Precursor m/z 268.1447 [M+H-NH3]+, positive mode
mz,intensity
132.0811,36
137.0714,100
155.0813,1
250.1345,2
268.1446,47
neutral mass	284.1637
candidate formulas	C8H22ClFN8 (-0.1 ppm), C16H20N4O (+0.9 ppm), C11H26FN2O3P (-8.9 ppm); 17 CHNOPSFCl formulas within 10 ppm
formula	C16H20N4O
fragments	137.0714 C7H9N2O+, 132.0811 C9H10N+
smiles	CC(C)c1nc(C(=O)NC2Cc3ccccc3C2N)c[nH]1
name	N-[(1R,2R)-1-amino-2,3-dihydro-1H-inden-2-yl]-2-(propan-2-yl)-1H-imidazole-4-carboxamide
instrument	Bruker timsTOF Pro 2
collision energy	20 eV
ccs	165.9
